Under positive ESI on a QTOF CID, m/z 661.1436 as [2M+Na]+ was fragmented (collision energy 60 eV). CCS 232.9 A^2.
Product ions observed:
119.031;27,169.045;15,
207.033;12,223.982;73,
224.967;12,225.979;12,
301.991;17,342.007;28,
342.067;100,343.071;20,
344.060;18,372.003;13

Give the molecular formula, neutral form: C17H15ClFNO2. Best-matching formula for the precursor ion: C34H30Cl2F2N2NaO4+. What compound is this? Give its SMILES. O=C(Cc1ccccc1O)NC1CC1c1ccc(Cl)c(F)c1.
